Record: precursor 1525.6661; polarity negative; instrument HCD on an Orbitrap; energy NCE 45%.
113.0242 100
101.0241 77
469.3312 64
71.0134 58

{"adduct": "[M-H]-", "neutral_mass": "1526.6777", "formula": "C70H110O36", "fragments": "113.0242 C5H5O3-, 101.0241 C4H5O3-, 71.0134 C3H3O2-", "class": "Lipids and lipid-like molecules > Prenol lipids > Terpene glycosides", "smiles": "CC1OC(OC2C(O)C(OC(=O)C34CCC(C)(C)CC3C3=CCC5C6(C)CCC(OC7OC(C(=O)O)C(O)C(OC8OCC(O)C(O)C8O)C7OC7OC(CO)C(O)C(O)C7O)C(C)(C=O)C6CCC5(C)C3(C)CC4O)OC(C)C2OC2OC(C)C(OC3OCC(O)C(O)C3O)C(O)C2O)C(O)C(O)C1O"}
